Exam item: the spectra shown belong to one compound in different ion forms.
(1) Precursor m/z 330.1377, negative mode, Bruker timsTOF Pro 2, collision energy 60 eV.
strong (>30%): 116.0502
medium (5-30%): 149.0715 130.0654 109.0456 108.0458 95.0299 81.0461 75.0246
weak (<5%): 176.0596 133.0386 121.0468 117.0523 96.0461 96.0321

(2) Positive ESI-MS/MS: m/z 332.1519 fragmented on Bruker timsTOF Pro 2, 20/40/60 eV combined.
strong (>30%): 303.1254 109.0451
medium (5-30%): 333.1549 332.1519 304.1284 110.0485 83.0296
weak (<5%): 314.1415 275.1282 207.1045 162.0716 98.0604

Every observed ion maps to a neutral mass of 331.1450 from 330.1377 as [M-H]-, 331.1446 from 332.1519 as [M+H]+.
1. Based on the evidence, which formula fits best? C16H18FN5O2
2. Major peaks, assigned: from the [M-H]- precursor, 109.0456 C7H6F-, 108.0458 C6H6NO-, 95.0299 C6H4F-, 81.0461 C4H5N2-
3. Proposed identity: N-{1-[(2-fluorophenyl)methyl]-5-methyl-1H-1,2,3-triazol-4-yl}-3-methyl-5-oxopyrrolidine-3-carboxamide
4. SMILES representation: Cc1c(NC(=O)C2(C)CNC(=O)C2)nnn1Cc1ccccc1F
